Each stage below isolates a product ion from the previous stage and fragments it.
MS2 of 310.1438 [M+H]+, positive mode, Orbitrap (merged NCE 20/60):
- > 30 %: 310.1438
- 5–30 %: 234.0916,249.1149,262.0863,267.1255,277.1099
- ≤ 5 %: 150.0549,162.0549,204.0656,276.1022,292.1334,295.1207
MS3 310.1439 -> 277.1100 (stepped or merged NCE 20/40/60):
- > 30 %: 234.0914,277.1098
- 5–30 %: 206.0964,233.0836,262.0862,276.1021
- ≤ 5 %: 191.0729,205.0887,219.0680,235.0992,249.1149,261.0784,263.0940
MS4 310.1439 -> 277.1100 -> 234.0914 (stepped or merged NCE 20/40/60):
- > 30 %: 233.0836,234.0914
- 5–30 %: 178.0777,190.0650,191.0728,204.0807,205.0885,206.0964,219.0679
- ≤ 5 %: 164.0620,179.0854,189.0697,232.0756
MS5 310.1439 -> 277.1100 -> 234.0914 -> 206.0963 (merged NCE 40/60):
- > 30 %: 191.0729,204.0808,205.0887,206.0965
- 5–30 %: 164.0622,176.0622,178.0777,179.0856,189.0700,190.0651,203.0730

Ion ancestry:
C19H20NO3+ -(CH5O)-> C18H15NO2+ -(C2H3O)-> C16H12NO+ -(CO)-> C15H12N+
State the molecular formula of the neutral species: C19H19NO3. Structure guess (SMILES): COc1ccc2c(=O)c(-c3c(C)cc(C)cc3C)c(O)[nH]c2c1.
